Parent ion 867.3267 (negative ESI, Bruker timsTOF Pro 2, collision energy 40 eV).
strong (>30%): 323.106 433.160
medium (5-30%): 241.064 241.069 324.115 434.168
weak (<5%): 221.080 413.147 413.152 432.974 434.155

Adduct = [2M-H]-
Formula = C22H27FN2O4S
Smiles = CC(C)NS(=O)(=O)c1cccc(C(=O)N2CCC(O)(Cc3ccccc3F)CC2)c1
